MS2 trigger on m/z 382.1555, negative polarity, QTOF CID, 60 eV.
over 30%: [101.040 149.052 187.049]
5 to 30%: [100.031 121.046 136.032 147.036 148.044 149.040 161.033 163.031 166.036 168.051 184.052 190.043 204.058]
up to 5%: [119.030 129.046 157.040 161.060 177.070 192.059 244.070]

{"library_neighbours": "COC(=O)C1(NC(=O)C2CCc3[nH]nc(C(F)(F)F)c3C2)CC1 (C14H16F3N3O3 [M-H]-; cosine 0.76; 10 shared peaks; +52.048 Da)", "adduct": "[M-H]-", "neutral_mass": "383.1621", "formula": "C19H21F4N3O", "smiles": "N(CC(C)(C)c1cccc(F)c1)C(=O)C1CCc2[nH]nc(C(F)(F)F)c2C1", "name": "N-[2-(3-fluorophenyl)-2-methylpropyl]-3-(trifluoromethyl)-4,5,6,7-tetrahydro-1H-indazole-5-carboxamide"}
